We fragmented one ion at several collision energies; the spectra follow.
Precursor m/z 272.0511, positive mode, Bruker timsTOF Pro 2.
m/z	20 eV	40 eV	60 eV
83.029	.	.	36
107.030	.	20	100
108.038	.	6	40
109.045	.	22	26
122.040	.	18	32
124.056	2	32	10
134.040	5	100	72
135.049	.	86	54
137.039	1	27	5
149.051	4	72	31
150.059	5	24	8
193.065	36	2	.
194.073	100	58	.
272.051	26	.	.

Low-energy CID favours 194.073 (C9H9FN3O+), whereas high-energy CID favours 107.030 (C7H4F+).
adduct	[M+H]+
fragments	194.073 C9H9FN3O+, 193.065 C9H8FN3O+, 150.059 C8H7FN2+, 149.051 C8H6FN2+, 109.045 C7H6F+, 108.038 C7H5F+, 107.030 C7H4F+
formula	C10H10FN3O3S
smiles	O=S(C)(=O)Nc1nnc(-c2cc(F)ccc2C)o1
